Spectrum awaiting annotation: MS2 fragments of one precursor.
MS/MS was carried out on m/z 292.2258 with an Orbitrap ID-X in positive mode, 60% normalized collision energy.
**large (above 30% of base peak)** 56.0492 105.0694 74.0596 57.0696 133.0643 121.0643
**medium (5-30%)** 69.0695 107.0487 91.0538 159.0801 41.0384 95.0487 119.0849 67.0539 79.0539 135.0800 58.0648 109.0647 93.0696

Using [M+H]+, the arithmetic 292.2258 - 1.0073 gives 291.2185 Da for M.
Only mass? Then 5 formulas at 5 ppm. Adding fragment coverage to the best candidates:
C11H26FN7O +0.8 ppm, 54%
C13H30ClN5 -1.5 ppm, 41%
C16H28F3N +3.9 ppm, 40%
C18H29NO2 -4.5 ppm, 98%
C14H25N7 +4.7 ppm, 61%
m/z 95.0487 fits C18H29NO2 (as C6H7O+) and rules out C14H25N7.
Fragments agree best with C18H29NO2, which has 5 rings plus double bonds and a -4.5 ppm error.
With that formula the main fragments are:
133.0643 C9H9O+, loss of C9H21NO
121.0643 C8H9O+, loss of C10H21NO
107.0487 C7H7O+, loss of C11H23NO
105.0694 C8H9+, loss of C10H21NO2
91.0538 C7H7+, loss of C11H23NO2; benzyl/tropylium
74.0596 C3H8NO+, loss of C15H22O
69.0695 C5H9+, loss of C13H21NO2
57.0696 C4H9+, loss of C14H21NO2; butyl cation
56.0492 C3H6N+, loss of C15H24O2
Explained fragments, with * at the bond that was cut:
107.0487 *COc1ccccc1*
74.0596 *CC(O)CN*
69.0695 *C1CCCC1
57.0696 *C(C)(C)C
Ontology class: Benzenoids > Phenol ethers
Thus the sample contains penbutolol (C18H29NO2), drawn as CC(C)(C)NCC(O)COc1ccccc1C1CCCC1.
